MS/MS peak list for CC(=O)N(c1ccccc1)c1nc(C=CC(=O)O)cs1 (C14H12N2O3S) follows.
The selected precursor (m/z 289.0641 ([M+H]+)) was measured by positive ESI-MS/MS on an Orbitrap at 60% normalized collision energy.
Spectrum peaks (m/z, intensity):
ABUNDANT [>30%]: m/z 229.0429 [C12H9N2OS+]	203.0635 [C11H11N2S+]	126.0005 [C5H4NOS+]	82.0285
LESS ABUNDANT [5-30%]: m/z 247.0532 [C12H11N2O2S+]	201.0479 [C11H9N2S+]	98.0057	92.0492 [C6H6N+]
